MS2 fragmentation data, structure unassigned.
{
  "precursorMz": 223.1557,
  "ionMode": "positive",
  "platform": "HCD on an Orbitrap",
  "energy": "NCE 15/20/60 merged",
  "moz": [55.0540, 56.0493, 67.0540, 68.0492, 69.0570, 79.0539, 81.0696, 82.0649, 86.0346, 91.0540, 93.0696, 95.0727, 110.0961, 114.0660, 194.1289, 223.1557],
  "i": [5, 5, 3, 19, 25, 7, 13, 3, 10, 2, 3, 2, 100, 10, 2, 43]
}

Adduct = [M+H]+
Neutral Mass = 222.1481
Precursor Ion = C11H19N4O+
Formula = C11H18N4O
Rdbe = 5
Smiles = C1(C2CC2)CCNC1c1n[nH]c(=O)n1CC
